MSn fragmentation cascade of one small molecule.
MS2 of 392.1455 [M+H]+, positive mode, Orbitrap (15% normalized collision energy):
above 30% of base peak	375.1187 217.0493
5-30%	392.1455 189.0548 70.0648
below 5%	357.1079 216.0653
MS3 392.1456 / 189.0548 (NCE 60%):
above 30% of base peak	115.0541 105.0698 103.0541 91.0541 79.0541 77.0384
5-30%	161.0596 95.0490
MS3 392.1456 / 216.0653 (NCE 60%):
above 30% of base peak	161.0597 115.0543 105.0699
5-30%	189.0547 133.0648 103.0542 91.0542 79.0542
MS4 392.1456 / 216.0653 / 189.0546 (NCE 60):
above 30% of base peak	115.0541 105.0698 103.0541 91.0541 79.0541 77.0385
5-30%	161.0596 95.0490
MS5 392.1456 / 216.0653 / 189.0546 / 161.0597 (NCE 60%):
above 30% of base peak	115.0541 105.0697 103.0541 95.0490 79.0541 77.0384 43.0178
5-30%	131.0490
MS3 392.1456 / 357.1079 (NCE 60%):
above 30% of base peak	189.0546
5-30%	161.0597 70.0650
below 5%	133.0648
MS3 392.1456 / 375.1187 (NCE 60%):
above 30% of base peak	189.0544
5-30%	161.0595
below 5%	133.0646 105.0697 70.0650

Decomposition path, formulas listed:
C18H22N3O7+, minus C7H13N3O4 gives C11H9O3+
C18H22N3O7+, minus C6H12N2O4 gives C12H10NO3+, minus CHN gives C11H9O3+, minus CO gives C10H9O2+
C18H22N3O7+, minus H5NO gives C18H17N2O6+
C18H22N3O7+, minus H3N gives C18H19N2O7+
From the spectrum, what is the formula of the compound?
C18H21N3O7
Predicted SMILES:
Cc1c(CC(=O)NC(CCCNC(N)=O)C(=O)O)c(=O)oc2cc(O)ccc12
Exam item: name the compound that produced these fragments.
EiM07-20341
